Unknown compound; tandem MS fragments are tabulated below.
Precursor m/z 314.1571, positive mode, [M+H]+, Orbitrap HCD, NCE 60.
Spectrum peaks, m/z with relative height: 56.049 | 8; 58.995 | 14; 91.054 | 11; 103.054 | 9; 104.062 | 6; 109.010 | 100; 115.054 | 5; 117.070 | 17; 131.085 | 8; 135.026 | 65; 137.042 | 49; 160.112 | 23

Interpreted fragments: 160.112 C11H14N+; 137.042 C8H9S+; 135.026 C8H7S+; 117.070 C9H9+; 109.010 C6H5S+; 103.054 C8H7+; 91.054 C7H7+; 58.995 C2H3S+
Substructure-indicative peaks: 91.054 = benzyl/tropylium
Predicted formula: C19H23NOS
Resolved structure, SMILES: c1ccc(SCCOCCN2CCc3ccccc3C2)cc1
State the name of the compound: 2-(3,4-dihydro-2(1H)-isoquinolinyl)ethyl 2-(phenylsulfanyl)ethyl ether
